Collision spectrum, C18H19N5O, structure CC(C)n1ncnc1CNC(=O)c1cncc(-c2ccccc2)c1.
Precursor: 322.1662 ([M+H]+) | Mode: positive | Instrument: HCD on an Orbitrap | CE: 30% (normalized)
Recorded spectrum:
peak_mz:
82.040 100.050 124.087 142.098 154.065 172.076 181.076 182.060 262.109 280.120 322.166
Abund:
3.6 2.6 8.6 2.3 5.1 5.3 2.5 100.0 4.9 35.5 5.1
